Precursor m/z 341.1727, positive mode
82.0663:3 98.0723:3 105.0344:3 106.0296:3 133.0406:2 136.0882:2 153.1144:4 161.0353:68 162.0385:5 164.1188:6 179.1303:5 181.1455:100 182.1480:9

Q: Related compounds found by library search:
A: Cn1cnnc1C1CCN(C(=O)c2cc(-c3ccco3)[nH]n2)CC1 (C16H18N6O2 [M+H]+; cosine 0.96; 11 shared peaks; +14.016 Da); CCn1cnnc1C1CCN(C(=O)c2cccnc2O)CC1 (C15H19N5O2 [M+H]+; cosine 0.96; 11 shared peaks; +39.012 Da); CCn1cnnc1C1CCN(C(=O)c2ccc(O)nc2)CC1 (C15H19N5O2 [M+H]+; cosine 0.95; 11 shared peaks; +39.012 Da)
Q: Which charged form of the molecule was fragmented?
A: [M+H]+
Q: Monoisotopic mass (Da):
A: 340.1648
Q: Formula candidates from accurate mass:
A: C14H29FN2O2S2 (-0.1 ppm), C17H20N6O2 (+1.9 ppm), C16H24N2O6 (+5.8 ppm), C18H29O2PS (+8.3 ppm); 50 CHNOPSFCl formulas within 10 ppm
Q: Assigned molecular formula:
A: C17H20N6O2
Q: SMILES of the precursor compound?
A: CCn1cnnc1C1CCN(C(=O)c2cc(-c3ccco3)[nH]n2)CC1
Q: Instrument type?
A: Bruker timsTOF Pro 2
Q: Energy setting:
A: 40 eV
Q: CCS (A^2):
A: 181.5
